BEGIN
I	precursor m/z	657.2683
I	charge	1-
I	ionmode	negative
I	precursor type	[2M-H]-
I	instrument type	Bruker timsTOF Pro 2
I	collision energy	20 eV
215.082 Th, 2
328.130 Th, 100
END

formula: C17H19N3O4
smiles: O=C(O)C1COCCN1C(=O)CCc1cnn(-c2ccccc2)c1
name: 4-[3-(1-phenyl-1H-pyrazol-4-yl)propanoyl]morpholine-3-carboxylic acid
